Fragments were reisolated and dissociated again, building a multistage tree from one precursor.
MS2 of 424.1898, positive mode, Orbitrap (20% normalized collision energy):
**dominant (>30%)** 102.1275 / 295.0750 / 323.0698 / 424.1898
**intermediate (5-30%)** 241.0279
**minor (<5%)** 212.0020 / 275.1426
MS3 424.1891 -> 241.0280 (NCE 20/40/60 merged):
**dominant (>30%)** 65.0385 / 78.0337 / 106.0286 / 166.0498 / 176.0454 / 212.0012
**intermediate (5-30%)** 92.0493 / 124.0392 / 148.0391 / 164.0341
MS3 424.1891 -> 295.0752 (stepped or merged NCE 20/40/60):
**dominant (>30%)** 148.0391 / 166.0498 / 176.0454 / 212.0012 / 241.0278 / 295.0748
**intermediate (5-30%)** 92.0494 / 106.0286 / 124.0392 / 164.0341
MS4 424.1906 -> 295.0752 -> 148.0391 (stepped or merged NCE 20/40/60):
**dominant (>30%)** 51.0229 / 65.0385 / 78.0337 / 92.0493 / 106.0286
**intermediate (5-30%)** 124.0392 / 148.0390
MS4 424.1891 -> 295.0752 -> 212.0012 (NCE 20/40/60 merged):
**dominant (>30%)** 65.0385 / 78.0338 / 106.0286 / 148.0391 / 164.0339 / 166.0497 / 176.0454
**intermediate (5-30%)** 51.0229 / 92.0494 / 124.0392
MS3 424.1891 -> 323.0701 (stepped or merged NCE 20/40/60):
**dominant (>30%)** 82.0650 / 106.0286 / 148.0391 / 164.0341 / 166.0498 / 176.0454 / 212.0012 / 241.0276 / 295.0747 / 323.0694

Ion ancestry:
C20H30N3O5S+ -(C11H21NO)-> C9H9N2O4S+
C20H30N3O5S+ -(C7H15NO)-> C13H15N2O4S+ -(C5H9NO2S)-> C8H6NO2+
C20H30N3O5S+ -(C7H15NO)-> C13H15N2O4S+ -(C5H9N)-> C8H6NO4S+
C20H30N3O5S+ -(C6H15N)-> C14H15N2O5S+
1. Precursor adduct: [M+H]+
2. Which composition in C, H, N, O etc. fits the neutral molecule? C20H29N3O5S
3. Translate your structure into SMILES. CCCN(CCC)C(=O)C1CCN(S(=O)(=O)c2ccc3c(c2)NC(=O)CO3)CC1
